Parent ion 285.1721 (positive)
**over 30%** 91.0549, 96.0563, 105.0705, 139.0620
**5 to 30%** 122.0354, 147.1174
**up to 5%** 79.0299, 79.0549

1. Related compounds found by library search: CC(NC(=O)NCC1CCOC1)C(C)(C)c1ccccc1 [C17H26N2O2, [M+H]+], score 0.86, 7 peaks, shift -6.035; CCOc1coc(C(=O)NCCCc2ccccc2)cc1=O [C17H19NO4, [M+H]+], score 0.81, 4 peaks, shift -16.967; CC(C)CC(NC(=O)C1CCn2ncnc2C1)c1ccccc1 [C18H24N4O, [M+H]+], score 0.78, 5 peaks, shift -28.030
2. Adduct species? [M+H]+
3. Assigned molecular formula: C16H20N4O
4. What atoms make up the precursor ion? C16H21N4O+
5. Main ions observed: 139.0620 C5H7N4O+; 122.0354 C5H4N3O+; 105.0705 C8H9+; 96.0563 C4H6N3+; 91.0549 C7H7+
6. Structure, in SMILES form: C(C)(C)CC(NC(=O)Nc1cccnn1)c1ccccc1
7. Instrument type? Bruker timsTOF Pro 2
8. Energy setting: stepped 20/40/60 eV
9. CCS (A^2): 170.2
